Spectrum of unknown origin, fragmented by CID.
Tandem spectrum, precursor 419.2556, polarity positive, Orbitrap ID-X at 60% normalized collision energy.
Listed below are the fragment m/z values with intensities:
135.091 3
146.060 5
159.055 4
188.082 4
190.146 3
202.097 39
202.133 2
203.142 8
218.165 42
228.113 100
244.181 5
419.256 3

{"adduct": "[M+H]+", "formula": "C24H30N6O", "smiles": "Cn1c(N2CCN(c3nc(C(C)(C)C)nc4c3CCC4)CC2)nc2ccccc2c1=O"}
